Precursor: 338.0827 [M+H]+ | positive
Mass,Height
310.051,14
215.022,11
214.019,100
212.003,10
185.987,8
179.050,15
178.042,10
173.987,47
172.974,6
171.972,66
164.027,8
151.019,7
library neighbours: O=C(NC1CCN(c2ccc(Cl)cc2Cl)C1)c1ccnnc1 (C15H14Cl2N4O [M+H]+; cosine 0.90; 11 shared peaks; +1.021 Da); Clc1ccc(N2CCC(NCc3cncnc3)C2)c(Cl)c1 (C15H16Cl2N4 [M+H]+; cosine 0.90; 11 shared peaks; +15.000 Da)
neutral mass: 337.0749
formula: C16H17Cl2N3O
smiles: N#CC1(C(=O)NC2CCN(c3ccc(Cl)cc3Cl)C2)CCC1
name: 1-cyano-N-[1-(2,4-dichlorophenyl)pyrrolidin-3-yl]cyclobutane-1-carboxamide
instrument: Bruker timsTOF Pro 2
collision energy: 40 eV
ccs: 180.4
